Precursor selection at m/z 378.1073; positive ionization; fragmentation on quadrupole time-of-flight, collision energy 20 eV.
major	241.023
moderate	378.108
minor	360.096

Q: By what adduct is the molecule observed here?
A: [M+H]+
Q: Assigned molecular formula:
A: C18H14F3N3O3
Q: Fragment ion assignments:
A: 241.023 C10H4F3N2O2+
Q: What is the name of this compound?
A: N-(2-methoxy-5-methylphenyl)-4-[5-(trifluoromethyl)-1,2,4-oxadiazol-3-yl]benzamide
Q: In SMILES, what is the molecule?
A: COc1ccc(C)cc1NC(=O)c1ccc(-c2noc(C(F)(F)F)n2)cc1
